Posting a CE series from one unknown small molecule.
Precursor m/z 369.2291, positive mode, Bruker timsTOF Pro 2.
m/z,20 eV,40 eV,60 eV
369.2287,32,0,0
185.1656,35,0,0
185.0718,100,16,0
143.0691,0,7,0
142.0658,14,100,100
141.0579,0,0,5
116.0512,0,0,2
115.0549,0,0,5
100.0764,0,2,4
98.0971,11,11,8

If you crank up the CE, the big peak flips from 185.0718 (C11H9N2O+) to 142.0658 (C10H8N+).
1. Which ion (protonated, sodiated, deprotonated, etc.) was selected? [M+H]+
2. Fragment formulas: 185.1656 C10H21N2O+; 185.0718 C11H9N2O+; 142.0658 C10H8N+; 98.0971 C6H12N+
3. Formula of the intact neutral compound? C21H28N4O2
4. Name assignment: 4-[(morpholin-4-yl)methyl]-N-[(quinolin-8-yl)methyl]piperidine-1-carboxamide
5. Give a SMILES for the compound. O=C(NCc1cccc2cccnc12)N1CCC(CN2CCOCC2)CC1
